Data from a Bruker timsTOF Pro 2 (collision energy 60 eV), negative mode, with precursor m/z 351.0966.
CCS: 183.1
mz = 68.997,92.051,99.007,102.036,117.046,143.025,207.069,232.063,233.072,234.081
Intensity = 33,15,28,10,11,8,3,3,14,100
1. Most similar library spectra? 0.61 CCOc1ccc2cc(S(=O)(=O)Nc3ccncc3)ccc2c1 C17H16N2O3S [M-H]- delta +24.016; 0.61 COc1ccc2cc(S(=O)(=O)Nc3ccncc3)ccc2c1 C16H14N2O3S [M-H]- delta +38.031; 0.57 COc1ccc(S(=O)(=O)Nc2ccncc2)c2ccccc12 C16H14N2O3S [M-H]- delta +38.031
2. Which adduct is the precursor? [M-H]-
3. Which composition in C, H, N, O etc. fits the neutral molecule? C17H15F3N2O3
4. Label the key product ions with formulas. 233.072 C15H9N2O-; 143.025 C8H3N2O-; 117.046 C7H5N2-; 99.007 C2H2F3O-; 68.997 CF3-
5. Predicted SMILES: NC(=O)c1ccccc1NC(=O)c1ccc(COCC(F)(F)F)cc1
6. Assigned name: 2-{4-[(2,2,2-trifluoroethoxy)methyl]benzamido}benzamide
